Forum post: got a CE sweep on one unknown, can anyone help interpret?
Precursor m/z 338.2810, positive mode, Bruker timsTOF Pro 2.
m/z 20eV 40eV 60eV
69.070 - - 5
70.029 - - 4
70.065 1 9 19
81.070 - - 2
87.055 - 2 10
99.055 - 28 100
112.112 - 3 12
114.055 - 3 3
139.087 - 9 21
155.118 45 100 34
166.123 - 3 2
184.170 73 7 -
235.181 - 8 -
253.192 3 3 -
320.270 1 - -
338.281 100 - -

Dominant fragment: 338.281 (C19H36N3O2+) at low energy, 99.055 (C4H7N2O+) at high energy.
Q: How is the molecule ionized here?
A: [M+H]+
Q: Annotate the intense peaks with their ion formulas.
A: 184.170 C11H22NO+; 155.118 C8H15N2O+; 139.087 C7H11N2O+; 112.112 C7H14N+; 99.055 C4H7N2O+; 87.055 C3H7N2O+; 70.065 C4H8N+
Q: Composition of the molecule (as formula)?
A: C19H35N3O2
Q: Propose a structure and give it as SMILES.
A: CC1CCCN1CCNC(=O)N1CCCC1C1CCCCC1(C)O
Q: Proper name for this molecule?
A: 2-(2-hydroxy-2-methylcyclohexyl)-N-[2-(2-methylpyrrolidin-1-yl)ethyl]pyrrolidine-1-carboxamide
